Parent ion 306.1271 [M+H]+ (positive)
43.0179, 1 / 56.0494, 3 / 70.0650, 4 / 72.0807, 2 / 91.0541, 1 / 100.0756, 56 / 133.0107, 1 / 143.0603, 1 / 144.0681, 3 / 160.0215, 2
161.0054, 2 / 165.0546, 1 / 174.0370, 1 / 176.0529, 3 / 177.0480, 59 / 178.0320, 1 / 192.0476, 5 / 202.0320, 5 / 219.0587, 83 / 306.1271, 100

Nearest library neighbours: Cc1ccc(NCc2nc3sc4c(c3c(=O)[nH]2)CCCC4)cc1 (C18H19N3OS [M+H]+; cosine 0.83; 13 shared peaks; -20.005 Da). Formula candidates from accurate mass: C15H19N3O2S (+0.1 ppm), C13H21FNO4P (+2.0 ppm), C10H20ClN7S (+2.9 ppm); 20 CHNOPSFCl formulas within 5 ppm. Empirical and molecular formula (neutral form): C15H19N3O2S. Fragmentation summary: 219.0587 C11H11N2OS+; 177.0480 C9H9N2S+; 100.0756 C5H10NO+. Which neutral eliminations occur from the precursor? C4H9NO (morpholine) to 219.0587. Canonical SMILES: O=c1[nH]c(CN2CCOCC2)nc2sc3c(c12)CCCC3. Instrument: Orbitrap ID-X. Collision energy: merged NCE 20/45/60.
